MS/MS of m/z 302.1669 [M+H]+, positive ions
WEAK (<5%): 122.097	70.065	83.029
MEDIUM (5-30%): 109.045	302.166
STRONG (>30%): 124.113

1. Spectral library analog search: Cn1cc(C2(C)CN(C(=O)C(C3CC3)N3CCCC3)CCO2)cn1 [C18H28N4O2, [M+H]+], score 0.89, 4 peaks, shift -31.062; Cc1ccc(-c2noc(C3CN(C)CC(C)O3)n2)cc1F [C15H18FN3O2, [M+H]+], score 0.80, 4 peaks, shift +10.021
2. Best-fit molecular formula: C17H20FN3O
3. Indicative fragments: 109.045 = fluorobenzyl; 70.065 = pyrrolinium (proline/pyrrolidine immonium)
4. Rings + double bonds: 9
5. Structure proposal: C1(c2nc(Cc3ccc(F)cc3)no2)CCCN1CC(=C)C
6. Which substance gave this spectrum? 3-[(4-fluorophenyl)methyl]-5-[1-(2-methylprop-2-en-1-yl)pyrrolidin-2-yl]-1,2,4-oxadiazole
7. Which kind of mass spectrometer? Bruker timsTOF Pro 2
8. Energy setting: 20/40/60 eV combined
9. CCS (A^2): 171.2
